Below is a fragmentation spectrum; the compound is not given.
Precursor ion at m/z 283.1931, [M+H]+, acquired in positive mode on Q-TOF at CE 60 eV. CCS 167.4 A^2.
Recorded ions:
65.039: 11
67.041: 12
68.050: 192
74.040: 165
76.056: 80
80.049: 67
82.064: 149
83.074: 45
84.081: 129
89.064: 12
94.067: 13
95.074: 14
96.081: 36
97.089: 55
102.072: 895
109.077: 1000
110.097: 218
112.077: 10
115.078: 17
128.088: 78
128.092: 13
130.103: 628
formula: C14H23FN4O
groups: amide, tertiary amine, piperidine, pyrazole
name: 2-(3,5-dimethyl-1H-pyrazol-4-yl)-N-[1-(2-fluoroethyl)piperidin-3-yl]acetamide
smiles: C1C(NC(=O)Cc2c(C)n[nH]c2C)CCCN1CCF
